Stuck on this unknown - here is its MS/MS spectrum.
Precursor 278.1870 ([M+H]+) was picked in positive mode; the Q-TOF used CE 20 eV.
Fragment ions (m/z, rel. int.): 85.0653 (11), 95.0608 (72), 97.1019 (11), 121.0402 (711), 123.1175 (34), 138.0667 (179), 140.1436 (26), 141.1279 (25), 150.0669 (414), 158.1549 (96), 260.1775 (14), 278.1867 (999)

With [M+H]+ as the ion type, we get M = 278.1870 - 1.0073 = 277.1797.
Of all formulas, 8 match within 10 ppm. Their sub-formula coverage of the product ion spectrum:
C12H24FN3O3 -1.6 ppm, 14%
C15H23N3O2 +2.5 ppm, 100%
C10H24ClN7 +5.6 ppm, 88%
The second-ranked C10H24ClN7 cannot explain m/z 158.1549, whereas C15H23N3O2 assigns it as C9H20NO+.
On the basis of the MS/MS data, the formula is C15H23N3O2 (+2.5 ppm; 6 rings and double bonds).
Product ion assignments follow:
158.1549 C9H20NO+, loss of C6H4N2O
150.0669 C7H8N3O+, loss of C8H16O
138.0667 C6H8N3O+, loss of C9H16O
123.1175 C9H15+, loss of C6H9N3O2
121.0402 C6H5N2O+, loss of C9H19NO
95.0608 C5H7N2+, loss of C10H17NO2
The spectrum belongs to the C15H23N3O2 compound CC(C)(C)C1OCCC1CNC(=O)Nc1cccnc1.
